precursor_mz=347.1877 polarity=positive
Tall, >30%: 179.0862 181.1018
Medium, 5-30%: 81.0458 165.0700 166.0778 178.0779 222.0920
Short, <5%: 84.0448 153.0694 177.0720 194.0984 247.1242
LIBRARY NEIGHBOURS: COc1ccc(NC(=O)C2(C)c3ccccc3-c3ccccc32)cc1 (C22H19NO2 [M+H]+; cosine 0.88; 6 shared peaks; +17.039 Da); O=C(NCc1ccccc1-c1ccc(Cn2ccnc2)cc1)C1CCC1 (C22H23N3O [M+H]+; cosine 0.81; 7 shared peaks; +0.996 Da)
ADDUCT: [M+H]+
FORMULA: C21H22N4O
SMILES: O=C(NCc1ccccc1-c1ccc(Cn2ccnc2)cc1)N1CCC1
INSTRUMENT: Bruker timsTOF Pro 2
COLLISION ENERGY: 40 eV
CCS: 182.2
